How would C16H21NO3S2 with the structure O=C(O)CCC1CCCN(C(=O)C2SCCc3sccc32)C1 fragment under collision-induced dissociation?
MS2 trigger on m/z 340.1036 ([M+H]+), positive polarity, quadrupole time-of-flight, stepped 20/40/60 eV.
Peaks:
ABUNDANT (above 30% of base peak) at m/z 154.9994 [C7H7S2+], 340.1037 [C16H22NO3S2+].
LESS ABUNDANT (5-30%) at m/z 121.0116 [C7H5S+], 122.0192 [C7H6S+], 158.1186 [C8H16NO2+], 140.1078 [C8H14NO+], 111.0272 [C6H7S+].
LOW ABUNDANCE (below 5%) at m/z 96.0818 [C6H10N+].
CCS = 174.6
